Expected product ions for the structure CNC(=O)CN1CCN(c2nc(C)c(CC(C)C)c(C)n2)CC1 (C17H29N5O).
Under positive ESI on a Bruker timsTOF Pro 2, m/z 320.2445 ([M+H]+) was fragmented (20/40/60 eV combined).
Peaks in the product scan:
206.166/100, 320.245/99, 163.111/37, 162.103/32, 232.182/18, 261.208/15, 188.119/10, 189.126/10, 180.150/7, 235.192/4, 161.096/3, 137.096/3, 192.150/3.
